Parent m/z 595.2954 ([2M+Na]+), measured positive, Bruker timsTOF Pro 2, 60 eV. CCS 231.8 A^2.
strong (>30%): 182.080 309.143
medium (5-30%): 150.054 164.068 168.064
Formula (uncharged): C13H22N2O5
Which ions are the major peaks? 309.143 C13H22N2NaO5+, 182.080 C7H13NNaO3+, 168.064 C6H11NNaO3+, 164.068 C7H11NNaO2+, 150.054 C6H9NNaO2+
What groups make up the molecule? carboxylic acid; amide; morpholine
Name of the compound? 2-{4-[2-(2,2-dimethylpropanamido)acetyl]morpholin-3-yl}acetic acid
Putative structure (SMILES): CC(C)(C)C(=O)NCC(=O)N1CCOCC1CC(=O)O
